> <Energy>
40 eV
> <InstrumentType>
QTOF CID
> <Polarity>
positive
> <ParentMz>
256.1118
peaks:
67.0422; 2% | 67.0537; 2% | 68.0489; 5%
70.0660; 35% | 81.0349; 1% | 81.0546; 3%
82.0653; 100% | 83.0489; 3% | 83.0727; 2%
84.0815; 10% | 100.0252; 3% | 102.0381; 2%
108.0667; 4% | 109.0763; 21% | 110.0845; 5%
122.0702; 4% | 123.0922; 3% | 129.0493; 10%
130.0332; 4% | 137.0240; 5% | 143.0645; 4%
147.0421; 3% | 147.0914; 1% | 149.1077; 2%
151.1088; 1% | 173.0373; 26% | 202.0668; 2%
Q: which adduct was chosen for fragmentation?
[M+H-H2O]+
Which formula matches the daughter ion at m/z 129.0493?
C5H9N2S+
Which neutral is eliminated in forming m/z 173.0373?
C5H9N
Candidate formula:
C11H19N3O3S
Equivalents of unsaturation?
4
Substructure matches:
alcohol; sulfonamide; imidazole
Which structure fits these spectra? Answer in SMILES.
c1(C(C)C)nc(S(=O)(=O)NCC(O)C2CC2)c[nH]1
What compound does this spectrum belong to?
N-(2-cyclopropyl-2-hydroxyethyl)-2-(propan-2-yl)-1H-imidazole-4-sulfonamide
